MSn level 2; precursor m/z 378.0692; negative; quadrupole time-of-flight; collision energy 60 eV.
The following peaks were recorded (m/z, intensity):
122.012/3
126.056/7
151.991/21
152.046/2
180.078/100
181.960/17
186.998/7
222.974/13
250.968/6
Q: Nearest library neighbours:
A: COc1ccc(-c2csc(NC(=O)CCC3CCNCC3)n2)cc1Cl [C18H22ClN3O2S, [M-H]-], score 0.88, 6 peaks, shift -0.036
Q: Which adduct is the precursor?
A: [M-H]-
Q: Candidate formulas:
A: C17H18ClN3O3S (+1.9 ppm), C15H23ClNO4PS (-2.4 ppm), C10H21Cl2FN5O3P (+5.7 ppm), C14H22ClN3O3S2 (-7.0 ppm), C14H19ClF5NOS (-8.3 ppm); 152 CHNOPSFCl formulas within 10 ppm
Q: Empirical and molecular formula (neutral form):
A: C17H18ClN3O3S
Q: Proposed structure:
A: CCN1CC(C(=O)Nc2nc(-c3ccc(OC)c(Cl)c3)cs2)CC1=O
